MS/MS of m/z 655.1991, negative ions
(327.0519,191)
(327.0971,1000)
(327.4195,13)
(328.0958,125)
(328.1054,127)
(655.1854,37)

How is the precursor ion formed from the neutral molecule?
[2M-H]-
Neutral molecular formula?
C15H15F3N2O3
MS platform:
Bruker timsTOF Pro 2
Which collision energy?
20 eV
CCS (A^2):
242.5
